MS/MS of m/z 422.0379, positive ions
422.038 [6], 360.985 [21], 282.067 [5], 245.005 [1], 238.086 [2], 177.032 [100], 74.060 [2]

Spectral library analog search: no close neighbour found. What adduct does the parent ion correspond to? [M+H]+. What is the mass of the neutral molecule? 421.0301. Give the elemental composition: C17H16BrF4NO2. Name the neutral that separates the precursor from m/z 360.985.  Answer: C2H7NO. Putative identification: USP25/28 inhibitor AZ1. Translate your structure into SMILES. OCCNCc1cc(Br)ccc1OCc1ccc(F)c(C(F)(F)F)c1. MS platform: Orbitrap ID-X. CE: NCE 20%.
